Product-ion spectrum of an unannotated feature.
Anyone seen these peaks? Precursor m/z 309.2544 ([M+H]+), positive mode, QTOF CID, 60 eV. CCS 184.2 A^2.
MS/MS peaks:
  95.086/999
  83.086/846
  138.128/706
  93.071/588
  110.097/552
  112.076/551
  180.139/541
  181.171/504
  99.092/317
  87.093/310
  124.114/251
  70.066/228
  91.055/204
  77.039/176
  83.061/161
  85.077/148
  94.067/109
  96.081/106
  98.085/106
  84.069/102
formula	C18H32N2O2
smiles	C1CN(CC2(O)CCCCC2)CCN1C(=O)CC1CCCC1
